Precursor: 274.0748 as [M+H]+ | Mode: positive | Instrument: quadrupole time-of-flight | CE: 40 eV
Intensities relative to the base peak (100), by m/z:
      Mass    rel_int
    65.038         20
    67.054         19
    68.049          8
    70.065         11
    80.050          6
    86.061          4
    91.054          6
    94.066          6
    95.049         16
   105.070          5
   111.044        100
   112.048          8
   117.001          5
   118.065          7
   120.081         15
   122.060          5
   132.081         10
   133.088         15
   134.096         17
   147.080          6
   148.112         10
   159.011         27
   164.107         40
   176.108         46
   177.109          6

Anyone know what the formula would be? C11H15NO5S. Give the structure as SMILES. Cc1cc(S(=O)(=O)N2CCC(C(=O)O)C2)c(C)o1.
